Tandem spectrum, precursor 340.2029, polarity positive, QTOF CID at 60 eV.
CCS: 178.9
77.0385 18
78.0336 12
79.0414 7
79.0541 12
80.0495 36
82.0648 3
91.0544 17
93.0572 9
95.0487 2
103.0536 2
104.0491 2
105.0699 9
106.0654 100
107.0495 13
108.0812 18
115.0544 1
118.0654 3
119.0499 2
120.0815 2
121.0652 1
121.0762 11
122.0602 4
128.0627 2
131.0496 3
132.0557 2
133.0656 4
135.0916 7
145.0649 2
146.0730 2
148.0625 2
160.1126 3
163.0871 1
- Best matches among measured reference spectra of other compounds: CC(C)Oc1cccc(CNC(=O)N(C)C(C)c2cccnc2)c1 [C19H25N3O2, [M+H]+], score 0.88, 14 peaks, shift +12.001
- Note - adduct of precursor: [M+H]+
- Formulas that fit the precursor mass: C20H25N3O2 (+2.8 ppm), C12H30ClN7S (-4.6 ppm), C16H31ClFNO3 (-6.0 ppm); 29 CHNOPSFCl formulas within 10 ppm
- Which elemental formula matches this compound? C20H25N3O2
- Major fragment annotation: 108.0812 C7H10N+; 107.0495 C7H7O+; 106.0654 C7H8N+; 91.0544 C7H7+; 80.0495 C5H6N+; 79.0541 C6H7+; 78.0336 C5H4N+; 77.0385 C6H5+
- Identify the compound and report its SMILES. CC(c1cccnc1)N(C)C(=O)NCc1ccccc1OCC1CC1
